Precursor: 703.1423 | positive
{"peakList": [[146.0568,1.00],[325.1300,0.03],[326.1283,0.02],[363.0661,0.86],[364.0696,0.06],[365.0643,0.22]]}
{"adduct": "[2M+Na]+", "formula": "C14H17ClN4O2S", "rdbe": "8", "smiles": "Clc1ccc(CCC)cc1S(=O)(=O)N1CCCn2ncnc21", "instrument": "Bruker timsTOF Pro 2", "collision_energy": "60 eV", "ccs": "260.8"}
